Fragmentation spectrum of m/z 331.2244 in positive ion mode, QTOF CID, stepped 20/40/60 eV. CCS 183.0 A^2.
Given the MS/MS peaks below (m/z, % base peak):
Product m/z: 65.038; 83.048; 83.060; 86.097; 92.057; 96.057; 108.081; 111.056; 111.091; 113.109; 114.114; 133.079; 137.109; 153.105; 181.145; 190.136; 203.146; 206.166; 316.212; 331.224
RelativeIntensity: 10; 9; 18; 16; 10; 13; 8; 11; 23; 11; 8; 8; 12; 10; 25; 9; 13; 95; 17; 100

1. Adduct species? [M+H]+
2. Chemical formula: C17H26N6O
3. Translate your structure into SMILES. CC(C)c1cc(N2CCn3c(CCO)nnc3C2)nc(C(C)C)n1
4. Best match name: 2-{7-[2,6-bis(propan-2-yl)pyrimidin-4-yl]-5H,6H,7H,8H-[1,2,4]triazolo[4,3-a]pyrazin-3-yl}ethan-1-ol
